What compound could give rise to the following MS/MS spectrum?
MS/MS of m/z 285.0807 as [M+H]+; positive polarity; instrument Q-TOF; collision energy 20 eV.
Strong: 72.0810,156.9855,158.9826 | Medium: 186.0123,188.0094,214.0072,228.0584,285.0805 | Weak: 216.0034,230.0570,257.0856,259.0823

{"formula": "C13H14ClFN2O2", "smiles": "CC1(C)CNC(=O)CN1C(=O)c1ccc(F)c(Cl)c1", "name": "4-(3-chloro-4-fluorobenzoyl)-5,5-dimethylpiperazin-2-one"}
